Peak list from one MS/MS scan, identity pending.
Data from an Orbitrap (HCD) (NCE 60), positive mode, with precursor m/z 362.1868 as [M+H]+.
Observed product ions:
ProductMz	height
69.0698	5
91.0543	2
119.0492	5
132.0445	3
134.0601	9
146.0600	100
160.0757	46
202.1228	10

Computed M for [M+H]+: 362.1868 - 1.0073 = 361.1795
At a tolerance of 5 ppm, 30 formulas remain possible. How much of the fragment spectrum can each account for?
C22H23N3O2 +1.4 ppm, 100%
C19H24FN3O3 -1.8 ppm, 100%
C12H21F2N9O2 +2.5 ppm, 100%
C20H28NO3P -3.2 ppm, 100%
C21H28ClNO2 -3.7 ppm, 100%
Rather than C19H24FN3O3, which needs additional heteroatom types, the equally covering C22H23N3O2 is selected (+1.4 ppm, RDBE 13).
Reading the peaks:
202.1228 C13H16NO+, loss of C9H8N2O
160.0757 C10H10NO+, loss of C12H14N2O
146.0600 C9H8NO+, loss of C13H16N2O
134.0601 C8H8NO+, loss of C14H16N2O
69.0698 C5H9+, loss of C17H15N3O2
Each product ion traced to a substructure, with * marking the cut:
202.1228 *C(CC(C)C)N1Cc2ccccc2C1=O
160.0757 *CC(*)N1Cc2ccccc2C1=O
146.0600 *C(*)N1Cc2ccccc2C1=O
134.0601 *N1Cc2ccccc2C1=O
Candidate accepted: CC(C)CC(C(=O)Nc1ccc2[nH]ccc2c1)N1Cc2ccccc2C1=O, C22H23N3O2.
